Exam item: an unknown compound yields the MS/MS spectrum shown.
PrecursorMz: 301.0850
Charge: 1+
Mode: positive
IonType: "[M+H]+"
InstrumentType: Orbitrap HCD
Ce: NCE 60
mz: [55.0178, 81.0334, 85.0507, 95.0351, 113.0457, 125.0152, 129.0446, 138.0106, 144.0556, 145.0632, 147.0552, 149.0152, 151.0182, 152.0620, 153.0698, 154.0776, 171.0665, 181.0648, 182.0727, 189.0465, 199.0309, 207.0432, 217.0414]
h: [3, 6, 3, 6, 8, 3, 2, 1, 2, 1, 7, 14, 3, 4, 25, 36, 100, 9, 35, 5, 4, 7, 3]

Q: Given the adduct [M+H]+, what is the neutral mass? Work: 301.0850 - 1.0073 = 300.0777 Da.
Accurate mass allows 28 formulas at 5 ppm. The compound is C15H13ClN4O (-0.2 ppm, 11 rings plus double bonds).
Main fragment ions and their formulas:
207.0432 C9H8ClN4+, loss of C6H6O
181.0648 C13H9O+, loss of C2H5ClN4
171.0665 C9H7N4+, loss of C6H7ClO
154.0776 C12H10+, loss of C3H4ClN4O
153.0698 C12H9+, loss of C3H5ClN4O
149.0152 C9H6Cl+, loss of C6H8N4O
147.0552 C8H7N2O+, loss of C7H7ClN2
95.0351 C3H3N4+, loss of C12H11ClO
81.0334 C5H5O+, loss of C10H9ClN4
So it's n1cnn2c1NC(c1ccccc1Cl)CC2c1ccco1, which fits C15H13ClN4O.
